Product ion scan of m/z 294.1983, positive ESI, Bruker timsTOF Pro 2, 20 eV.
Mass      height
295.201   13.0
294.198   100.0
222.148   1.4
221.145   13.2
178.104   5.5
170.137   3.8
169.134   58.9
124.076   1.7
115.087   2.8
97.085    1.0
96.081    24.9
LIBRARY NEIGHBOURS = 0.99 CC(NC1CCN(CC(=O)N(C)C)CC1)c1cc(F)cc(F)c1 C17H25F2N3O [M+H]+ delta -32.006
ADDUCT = [M+H]+
CANDIDATE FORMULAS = C13H25F2N3O2 (-1.6 ppm), C16H24FN3O (+2.3 ppm), C15H29ClFNO (-3.9 ppm); 10 CHNOPSFCl formulas within 10 ppm
FORMULA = C16H24FN3O
FRAGMENTS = 221.145 C13H18FN2+; 169.134 C9H17N2O+; 96.081 C6H10N+
RDBE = 6
SMILES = CN(C)C(=O)CN1CCC(NCc2ccccc2F)CC1
